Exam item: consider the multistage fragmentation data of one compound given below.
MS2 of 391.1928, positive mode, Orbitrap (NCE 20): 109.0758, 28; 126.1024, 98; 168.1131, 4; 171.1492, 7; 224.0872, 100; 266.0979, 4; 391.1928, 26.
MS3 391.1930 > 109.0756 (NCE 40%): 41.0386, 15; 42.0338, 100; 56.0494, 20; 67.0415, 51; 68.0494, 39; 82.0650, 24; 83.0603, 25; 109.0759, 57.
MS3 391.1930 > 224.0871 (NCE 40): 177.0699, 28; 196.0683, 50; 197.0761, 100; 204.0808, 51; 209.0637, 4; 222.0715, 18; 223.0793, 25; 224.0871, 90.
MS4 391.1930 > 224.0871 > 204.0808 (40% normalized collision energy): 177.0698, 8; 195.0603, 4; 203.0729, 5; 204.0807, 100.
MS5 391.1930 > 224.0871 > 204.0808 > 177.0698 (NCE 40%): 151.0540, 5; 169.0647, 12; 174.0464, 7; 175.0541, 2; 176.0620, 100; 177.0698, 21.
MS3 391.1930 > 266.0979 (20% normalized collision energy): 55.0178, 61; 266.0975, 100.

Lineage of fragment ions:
C23H24FN4O+ -(C17H15FN2O)-> C6H9N2+
C23H24FN4O+ -(C8H13N3O)-> C15H11FN+ -(FH)-> C15H10N+ -(CHN)-> C14H9+
C23H24FN4O+ -(C6H11N3)-> C17H13FNO+
- What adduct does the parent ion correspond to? [M+H]+
- Anyone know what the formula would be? C23H23FN4O
- Output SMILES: Cn1cc(CCNC(=O)CCc2c(-c3ccccc3)[nH]c3ccc(F)cc23)cn1
- Compound: 3-(5-fluoro-2-phenyl-1H-indol-3-yl)-N-[2-(1-methyl-1H-pyrazol-4-yl)ethyl]propanamide
